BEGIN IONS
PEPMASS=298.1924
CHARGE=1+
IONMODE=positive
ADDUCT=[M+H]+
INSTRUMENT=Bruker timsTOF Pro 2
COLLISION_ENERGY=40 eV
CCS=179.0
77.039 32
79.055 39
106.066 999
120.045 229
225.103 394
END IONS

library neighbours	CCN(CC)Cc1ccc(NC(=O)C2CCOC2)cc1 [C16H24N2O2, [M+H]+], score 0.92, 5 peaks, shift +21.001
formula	C18H23N3O
precursor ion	C18H24N3O+
neutral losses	C4H11N (diethylamine) to 225.103
diagnostic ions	77.039 = phenyl
name	N,N-diethyl-4-{[(2-methylpyridin-3-yl)methyl]amino}benzamide
smiles	CCN(CC)C(=O)c1ccc(NCc2cccnc2C)cc1
